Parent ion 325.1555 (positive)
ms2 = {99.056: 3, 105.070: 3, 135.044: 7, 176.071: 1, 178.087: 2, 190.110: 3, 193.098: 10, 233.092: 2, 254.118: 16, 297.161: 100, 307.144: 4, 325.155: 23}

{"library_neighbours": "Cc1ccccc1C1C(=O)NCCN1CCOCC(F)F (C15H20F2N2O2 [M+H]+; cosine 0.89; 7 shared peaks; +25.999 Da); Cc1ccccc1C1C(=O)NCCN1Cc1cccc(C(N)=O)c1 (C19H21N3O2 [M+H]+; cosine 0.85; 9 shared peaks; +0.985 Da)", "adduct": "[M+H]+", "formula": "C19H20N2O3", "fragments": "297.161 C18H21N2O2+, 254.118 C16H16NO2+, 193.098 C10H13N2O2+", "name": "4-{[2-(2-methylphenyl)-3-oxopiperazin-1-yl]methyl}benzoic acid", "smiles": "Cc1ccccc1C1C(=O)NCCN1Cc1ccc(C(=O)O)cc1", "instrument": "Bruker timsTOF Pro 2", "collision_energy": "20 eV", "ccs": "180.4"}
